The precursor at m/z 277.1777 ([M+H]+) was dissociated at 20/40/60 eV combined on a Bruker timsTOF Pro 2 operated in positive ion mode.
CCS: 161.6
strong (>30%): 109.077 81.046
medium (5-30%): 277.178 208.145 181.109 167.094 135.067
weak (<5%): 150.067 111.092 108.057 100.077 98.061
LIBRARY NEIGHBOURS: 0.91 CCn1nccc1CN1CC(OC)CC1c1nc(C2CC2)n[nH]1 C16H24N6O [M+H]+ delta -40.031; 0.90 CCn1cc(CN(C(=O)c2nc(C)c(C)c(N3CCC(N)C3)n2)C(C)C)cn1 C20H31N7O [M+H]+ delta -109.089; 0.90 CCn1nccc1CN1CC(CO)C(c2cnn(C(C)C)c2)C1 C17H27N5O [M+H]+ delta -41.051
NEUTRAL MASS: 276.1699
FORMULA: C13H20N6O
SMILES: CCn1nccc1CN1CC(OC)CC1c1ncn[nH]1
